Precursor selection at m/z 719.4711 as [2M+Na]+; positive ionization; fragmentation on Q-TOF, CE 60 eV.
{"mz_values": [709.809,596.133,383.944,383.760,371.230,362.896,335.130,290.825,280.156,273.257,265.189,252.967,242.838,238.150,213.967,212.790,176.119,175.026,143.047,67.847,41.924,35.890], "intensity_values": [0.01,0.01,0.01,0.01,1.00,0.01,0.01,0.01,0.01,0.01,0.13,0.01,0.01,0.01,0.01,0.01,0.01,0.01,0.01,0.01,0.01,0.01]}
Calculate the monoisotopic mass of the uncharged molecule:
348.2413
What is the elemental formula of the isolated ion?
C40H64N4NaO6+
Annotate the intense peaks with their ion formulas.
371.230 C20H32N2NaO3+; 265.189 C13H26N2NaO2+
Which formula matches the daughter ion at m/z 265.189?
C13H26N2NaO2+
Top-ranked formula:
C20H32N2O3
Sum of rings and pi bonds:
6
Does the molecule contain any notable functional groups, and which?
amide, phenol, alcohol, tertiary amine, benzene ring
What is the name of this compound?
2-[(4-hydroxycyclohexyl)[(3-hydroxyphenyl)methyl]amino]-N-(2-methylbutan-2-yl)acetamide
Structure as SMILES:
CCC(C)(C)NC(=O)CN(Cc1cccc(O)c1)C1CCC(O)CC1
